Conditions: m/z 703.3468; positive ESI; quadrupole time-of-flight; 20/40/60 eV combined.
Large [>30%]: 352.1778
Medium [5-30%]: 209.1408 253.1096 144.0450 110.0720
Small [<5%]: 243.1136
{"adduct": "[2M+H]+", "formula": "C19H21N5O2", "fragments": "352.1778 C19H22N5O2+; 209.1408 C10H17N4O+; 144.0450 C9H6NO+", "smiles": "COC1CC(c2nnc3n2CCC3)N(C(=O)c2cc3ccccc3[nH]2)C1"}
